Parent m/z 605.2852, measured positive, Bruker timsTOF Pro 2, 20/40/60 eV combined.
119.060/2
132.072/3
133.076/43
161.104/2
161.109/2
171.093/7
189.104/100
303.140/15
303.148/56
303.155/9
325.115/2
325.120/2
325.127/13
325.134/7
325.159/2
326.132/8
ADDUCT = [2M+H]+
FORMULA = C15H18N4O3
FRAGMENTS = 189.104 C11H13N2O+, 133.076 C8H9N2+
SMILES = C1(=O)Nc2ccccc2N(Cc2nc(COC)no2)CC1C
NAME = 5-{[3-(methoxymethyl)-1,2,4-oxadiazol-5-yl]methyl}-3-methyl-2,3,4,5-tetrahydro-1H-1,5-benzodiazepin-2-one
